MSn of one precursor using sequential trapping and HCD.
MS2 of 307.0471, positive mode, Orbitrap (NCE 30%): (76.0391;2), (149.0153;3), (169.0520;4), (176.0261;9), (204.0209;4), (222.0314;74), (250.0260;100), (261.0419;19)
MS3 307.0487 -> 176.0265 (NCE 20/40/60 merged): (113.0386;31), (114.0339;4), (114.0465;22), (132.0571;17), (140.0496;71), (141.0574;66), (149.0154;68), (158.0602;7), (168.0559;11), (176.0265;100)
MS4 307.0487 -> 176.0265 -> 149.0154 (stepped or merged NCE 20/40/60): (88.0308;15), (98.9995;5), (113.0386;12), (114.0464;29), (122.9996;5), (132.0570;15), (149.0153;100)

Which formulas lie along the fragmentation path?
C14H12ClN2O4+ -(C4H5NO4)-> C10H7ClN+ -(CHN)-> C9H6Cl+
{"adduct": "[M+H]+", "formula": "C14H11ClN2O4", "smiles": "O=C(O)CNC(=O)c1ncc(-c2cccc(Cl)c2)cc1O", "name": "Vadadustat"}
